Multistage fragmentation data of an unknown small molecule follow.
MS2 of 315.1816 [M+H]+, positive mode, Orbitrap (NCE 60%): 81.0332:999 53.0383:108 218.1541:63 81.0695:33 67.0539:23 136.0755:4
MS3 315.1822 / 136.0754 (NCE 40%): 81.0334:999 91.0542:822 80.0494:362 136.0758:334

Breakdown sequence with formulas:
C17H23N4O2+, minus C9H13N3O gives C8H10NO+
Q: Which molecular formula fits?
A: C17H22N4O2
Q: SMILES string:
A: O=C(c1ccc(Cn2ccnn2)o1)N1CCC2(CCCC2)CC1
